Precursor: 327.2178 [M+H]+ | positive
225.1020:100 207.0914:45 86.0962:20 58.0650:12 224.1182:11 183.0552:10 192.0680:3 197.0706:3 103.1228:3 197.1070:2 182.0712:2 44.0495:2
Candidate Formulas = C19H26N4O (-0.4 ppm), C19H34S2 (+1.0 ppm), C18H30O5 (+3.7 ppm), C16H27FN4O2 (-3.9 ppm), C16H32F2O2S (+4.3 ppm); 11 CHNOPSFCl formulas within 5 ppm
Formula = C19H26N4O
Fragments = 225.1020 C14H13N2O+; 224.1182 C14H14N3+; 207.0914 C14H11N2+; 192.0680 C13H8N2+; 183.0552 C11H7N2O+; 86.0962 C5H12N+; 58.0650 C3H8N+
Name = N-(3-(dimethylamino)propyl)-2-(4,5,6,7-tetrahydro-2H-indazol-3-yl)benzamide
Smiles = CN(C)CCCNC(=O)c1ccccc1-c1n[nH]c2c1CCCC2
Instrument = Orbitrap ID-X
Collision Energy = 60% (normalized)
